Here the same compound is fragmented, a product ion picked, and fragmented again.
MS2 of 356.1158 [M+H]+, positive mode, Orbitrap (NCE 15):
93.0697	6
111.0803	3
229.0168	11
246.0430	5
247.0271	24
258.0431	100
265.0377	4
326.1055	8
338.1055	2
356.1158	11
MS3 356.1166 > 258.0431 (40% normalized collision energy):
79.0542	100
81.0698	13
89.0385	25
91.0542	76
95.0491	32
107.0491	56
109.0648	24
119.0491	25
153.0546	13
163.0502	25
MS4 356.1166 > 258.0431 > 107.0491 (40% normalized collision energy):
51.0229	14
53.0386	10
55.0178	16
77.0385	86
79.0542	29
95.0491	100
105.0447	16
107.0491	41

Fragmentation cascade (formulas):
C16H22NO6S+ -(C6H10O)-> C10H12NO5S+ -(C3H5NO4S)-> C7H7O+
1. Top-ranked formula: C16H21NO6S
2. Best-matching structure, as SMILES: COc1ccc(CC(=O)O)cc1S(=O)(=O)N1CCC2(CCO2)CC1
